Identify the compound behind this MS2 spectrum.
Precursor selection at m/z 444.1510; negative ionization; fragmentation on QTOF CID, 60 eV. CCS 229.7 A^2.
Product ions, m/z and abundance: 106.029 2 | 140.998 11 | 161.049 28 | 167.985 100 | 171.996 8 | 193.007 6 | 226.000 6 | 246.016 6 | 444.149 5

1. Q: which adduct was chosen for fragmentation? [M-H]-
2. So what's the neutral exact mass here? 445.1580
3. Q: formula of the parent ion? C20H25ClF2N3O4-
4. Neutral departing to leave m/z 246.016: C10H18N2O2
5. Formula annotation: C20H26ClF2N3O4
6. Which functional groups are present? amide; tertiary amine; benzene ring; piperidine; morpholine; aryl chloride
7. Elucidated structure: CC(C(=O)Nc1ccc(OC(F)F)c(Cl)c1)N1CCC(C(=O)N2CCOCC2)CC1
